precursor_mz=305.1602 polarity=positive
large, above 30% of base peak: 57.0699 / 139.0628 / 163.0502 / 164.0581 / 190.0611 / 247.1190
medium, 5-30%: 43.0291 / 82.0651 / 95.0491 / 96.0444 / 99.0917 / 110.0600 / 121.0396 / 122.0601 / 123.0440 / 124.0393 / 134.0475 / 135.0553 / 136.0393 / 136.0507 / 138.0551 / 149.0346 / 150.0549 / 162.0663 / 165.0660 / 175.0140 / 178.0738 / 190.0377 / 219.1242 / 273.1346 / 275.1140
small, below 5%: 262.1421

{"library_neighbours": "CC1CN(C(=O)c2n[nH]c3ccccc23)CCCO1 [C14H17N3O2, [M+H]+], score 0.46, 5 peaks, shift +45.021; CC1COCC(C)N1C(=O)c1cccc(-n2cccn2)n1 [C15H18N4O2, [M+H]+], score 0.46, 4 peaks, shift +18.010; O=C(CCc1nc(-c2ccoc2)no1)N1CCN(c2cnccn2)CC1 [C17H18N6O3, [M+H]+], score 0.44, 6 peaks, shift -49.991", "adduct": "[M+H]+", "formula": "C15H20N4O3", "precursor_ion": "C15H21N4O3+", "neutral_losses": "CH4O (methanol) to 273.1346", "diagnostic_ions": "57.0699 = butyl cation", "groups": "methoxy; aniline nitrogen; benzene ring", "smiles": "COc1ccc(OC)c(Nc2nc(=O)c(C(C)(C)C)n[nH]2)c1", "instrument": "Orbitrap ID-X", "collision_energy": "NCE 60"}
